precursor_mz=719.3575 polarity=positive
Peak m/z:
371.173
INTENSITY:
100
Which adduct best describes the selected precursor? [2M+Na]+. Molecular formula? C22H24N2O2. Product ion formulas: 371.173 C22H24N2NaO2+. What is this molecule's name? N-benzyl-N-cyclopropyl-2-(4-ethoxy-1H-indol-3-yl)acetamide. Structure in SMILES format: c1(CC(=O)N(Cc2ccccc2)C2CC2)c[nH]c2cccc(OCC)c12. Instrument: Bruker timsTOF Pro 2. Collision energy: 40 eV. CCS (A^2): 254.4.
